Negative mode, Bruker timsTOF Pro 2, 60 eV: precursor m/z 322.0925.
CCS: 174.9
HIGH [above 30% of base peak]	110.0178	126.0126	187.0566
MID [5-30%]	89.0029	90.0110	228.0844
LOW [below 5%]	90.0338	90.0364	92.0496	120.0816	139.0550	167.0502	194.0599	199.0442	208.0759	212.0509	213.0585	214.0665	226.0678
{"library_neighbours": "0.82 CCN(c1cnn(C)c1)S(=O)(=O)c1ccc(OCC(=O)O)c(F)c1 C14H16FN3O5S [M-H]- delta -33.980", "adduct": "[M-H]-", "formula": "C16H18FNO3S", "fragments": "110.0178 C6H3FO-, 90.0338 C6H4N-, 90.0110 C6H2O-, 89.0029 C6HO-", "smiles": "CCOc1cc(S(=O)(=O)Nc2ccccc2CC)ccc1F"}
